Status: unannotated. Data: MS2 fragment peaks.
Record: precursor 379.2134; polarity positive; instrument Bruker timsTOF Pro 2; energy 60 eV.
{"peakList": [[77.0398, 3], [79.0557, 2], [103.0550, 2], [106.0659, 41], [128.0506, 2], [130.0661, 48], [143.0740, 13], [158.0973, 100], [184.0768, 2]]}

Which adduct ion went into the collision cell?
[M+H]+
Q: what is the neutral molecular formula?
C22H26N4O2
Substructure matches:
amide; urea; benzene ring; indole
Proposed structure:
CCNC(=O)NCc1ccc(NC(=O)Cc2cn(CC)c3ccccc23)cc1
